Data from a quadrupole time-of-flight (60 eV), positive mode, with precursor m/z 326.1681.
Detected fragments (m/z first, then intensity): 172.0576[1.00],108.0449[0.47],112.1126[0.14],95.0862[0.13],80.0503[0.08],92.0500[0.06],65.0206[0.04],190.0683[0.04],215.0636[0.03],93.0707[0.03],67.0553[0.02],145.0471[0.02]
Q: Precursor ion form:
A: [M+H]+
Q: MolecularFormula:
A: C16H21F2N3O2
Q: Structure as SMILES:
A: C1CCC2CN(C(=O)NCc3cc(OCC(F)F)ccn3)CC12
